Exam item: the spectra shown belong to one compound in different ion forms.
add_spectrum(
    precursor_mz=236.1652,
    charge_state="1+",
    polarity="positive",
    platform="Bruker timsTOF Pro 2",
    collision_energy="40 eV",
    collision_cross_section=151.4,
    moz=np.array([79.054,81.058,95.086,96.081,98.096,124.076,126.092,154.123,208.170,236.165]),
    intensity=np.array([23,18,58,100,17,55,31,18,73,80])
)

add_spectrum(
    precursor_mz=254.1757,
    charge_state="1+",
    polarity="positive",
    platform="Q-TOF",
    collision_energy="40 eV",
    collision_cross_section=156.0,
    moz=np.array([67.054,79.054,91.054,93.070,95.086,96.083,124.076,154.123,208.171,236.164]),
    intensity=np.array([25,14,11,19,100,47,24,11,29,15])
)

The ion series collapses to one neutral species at 253.1685 from 236.1652 as [M+H-H2O]+; 253.1684 from 254.1757 as [M+H]+.
Identify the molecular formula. C14H23NO3
Identify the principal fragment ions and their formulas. from the [M+H-H2O]+ precursor, 208.170 C13H22NO+; 126.092 C7H12NO+; 124.076 C7H10NO+; 96.081 C6H10N+; 95.086 C7H11+
Candidate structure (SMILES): C=CC(C)(O)C(=O)N1CCOC2(CCCCC2)C1
